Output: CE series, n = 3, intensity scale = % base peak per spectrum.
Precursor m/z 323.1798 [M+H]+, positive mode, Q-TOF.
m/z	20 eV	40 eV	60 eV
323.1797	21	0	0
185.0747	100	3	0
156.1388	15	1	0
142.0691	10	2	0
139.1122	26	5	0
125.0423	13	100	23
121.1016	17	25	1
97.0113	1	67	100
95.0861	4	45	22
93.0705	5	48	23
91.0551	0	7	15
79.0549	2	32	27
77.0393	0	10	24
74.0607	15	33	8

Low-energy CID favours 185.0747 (C8H13N2OS+), whereas high-energy CID favours 97.0113 (C5H5S+).
Assigned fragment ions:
185.0747 C8H13N2OS+; 156.1388 C9H18NO+; 139.1122 C9H15O+; 125.0423 C7H9S+; 121.1016 C9H13+; 97.0113 C5H5S+; 95.0861 C7H11+; 93.0705 C7H9+
Formula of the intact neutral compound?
C17H26N2O2S
Propose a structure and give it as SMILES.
N(C(=O)NCC(C)c1ccsc1)C1CCOC2(CCCC2)C1
